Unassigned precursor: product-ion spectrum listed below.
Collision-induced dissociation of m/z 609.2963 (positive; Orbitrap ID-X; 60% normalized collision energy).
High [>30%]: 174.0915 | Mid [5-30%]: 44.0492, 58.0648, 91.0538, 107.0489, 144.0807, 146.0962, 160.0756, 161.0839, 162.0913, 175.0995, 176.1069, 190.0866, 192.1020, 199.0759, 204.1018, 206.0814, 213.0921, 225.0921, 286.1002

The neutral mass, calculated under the [M+H]+ assumption, is 609.2963 - 1.0073 = 608.2890 Da.
Formula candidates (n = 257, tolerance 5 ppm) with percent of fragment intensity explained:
C30H40N8O4S -0.5 ppm, 100%
C22H44N10O6S2 +0.6 ppm, 100%
C37H40N2O6 +0.6 ppm, 100%
Fragment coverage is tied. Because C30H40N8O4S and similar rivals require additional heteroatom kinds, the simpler C37H40N2O6 is chosen (+0.6 ppm; RDBE 19).
Sub-formulas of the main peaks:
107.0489 C7H7O+, loss of C30H34N2O5; hydroxybenzyl
91.0538 C7H7+, loss of C30H34N2O6; benzyl/tropylium
58.0648 C3H8N+, loss of C34H33NO6
44.0492 C2H6N+, loss of C35H35NO6
Final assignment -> Berbamine, C37H40N2O6, c1(O)ccc2cc1Oc1ccc(cc1)CC1c3cc(c(OC)cc3CCN1C)Oc1c(OC)c(OC)cc3c1C(C2)N(C)CC3
Chemical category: Lignans, neolignans and related compounds
